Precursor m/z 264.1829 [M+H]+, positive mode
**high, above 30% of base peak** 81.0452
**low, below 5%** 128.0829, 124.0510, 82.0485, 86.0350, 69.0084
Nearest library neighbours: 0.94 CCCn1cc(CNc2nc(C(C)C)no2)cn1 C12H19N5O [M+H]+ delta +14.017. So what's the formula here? C13H21N5O. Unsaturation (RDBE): 6. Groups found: pyrazole. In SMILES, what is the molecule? CC(C)c1noc(NCc2cnn(C(C)(C)C)c2)n1. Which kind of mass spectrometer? Bruker timsTOF Pro 2. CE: 60 eV. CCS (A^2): 168.7.
